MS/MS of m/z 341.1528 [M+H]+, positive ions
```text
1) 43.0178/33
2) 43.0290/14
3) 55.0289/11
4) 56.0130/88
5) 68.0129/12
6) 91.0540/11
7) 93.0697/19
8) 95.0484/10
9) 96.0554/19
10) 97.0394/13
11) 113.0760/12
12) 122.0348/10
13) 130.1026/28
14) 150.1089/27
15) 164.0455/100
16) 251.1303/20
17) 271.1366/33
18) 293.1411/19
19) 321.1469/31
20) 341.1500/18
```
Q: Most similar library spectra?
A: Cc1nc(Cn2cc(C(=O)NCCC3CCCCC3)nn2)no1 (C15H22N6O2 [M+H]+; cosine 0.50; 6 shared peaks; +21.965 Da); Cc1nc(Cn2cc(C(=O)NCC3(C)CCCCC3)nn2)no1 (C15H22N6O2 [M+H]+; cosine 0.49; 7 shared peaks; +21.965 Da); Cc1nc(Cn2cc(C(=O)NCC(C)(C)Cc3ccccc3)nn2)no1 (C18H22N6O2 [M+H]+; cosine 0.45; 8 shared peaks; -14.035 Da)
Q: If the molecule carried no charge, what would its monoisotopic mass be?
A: 340.1459
Q: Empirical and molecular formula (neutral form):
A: C14H18F2N6O2
Q: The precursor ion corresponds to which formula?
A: C14H19F2N6O2+
Q: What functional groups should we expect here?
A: amide
Q: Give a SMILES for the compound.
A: Cc1nc(Cn2cc(C(=O)NCC3CCC(F)(F)CC3)nn2)no1
Q: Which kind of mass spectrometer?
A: Orbitrap ID-X, MSn scans merged into one pseudo-MS2
Q: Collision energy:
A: merged NCE 15/20/40/60
